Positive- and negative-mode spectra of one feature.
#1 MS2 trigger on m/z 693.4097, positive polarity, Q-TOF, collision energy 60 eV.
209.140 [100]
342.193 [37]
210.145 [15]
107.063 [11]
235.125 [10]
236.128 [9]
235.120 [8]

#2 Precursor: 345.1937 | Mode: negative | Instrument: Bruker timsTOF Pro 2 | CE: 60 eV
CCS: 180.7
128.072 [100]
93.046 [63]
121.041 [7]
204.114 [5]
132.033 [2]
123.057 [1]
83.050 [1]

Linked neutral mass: 346.2012 from 693.4097 as [2M+H]+, 346.2010 from 345.1937 as [M-H]-
Formula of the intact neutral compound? C18H26N4O3. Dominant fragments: from the [M-H]- precursor, 204.114 C11H14N3O-, 121.041 C6H5N2O-, 93.046 C5H5N2-. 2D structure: O=C(Nc1cnccc1CO)C1CCCN(C(=O)NC2CCCC2)C1.
